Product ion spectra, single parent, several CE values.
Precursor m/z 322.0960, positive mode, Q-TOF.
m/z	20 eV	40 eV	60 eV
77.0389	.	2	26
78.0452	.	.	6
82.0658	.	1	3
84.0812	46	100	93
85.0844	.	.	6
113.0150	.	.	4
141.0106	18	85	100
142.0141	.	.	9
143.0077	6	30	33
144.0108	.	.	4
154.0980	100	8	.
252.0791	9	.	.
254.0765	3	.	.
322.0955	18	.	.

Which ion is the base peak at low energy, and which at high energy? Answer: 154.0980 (C7H12N3O+) and 141.0106 (C7H6ClO+), respectively.
1. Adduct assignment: [M+H]+
2. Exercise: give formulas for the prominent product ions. 154.0980 C7H12N3O+, 141.0106 C7H6ClO+, 84.0812 C5H10N+, 77.0389 C6H5+
3. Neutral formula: C15H16ClN3O3
4. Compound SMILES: c1cc(O)cc(Cl)c1CC(=O)N1CCCCC1c1ncon1
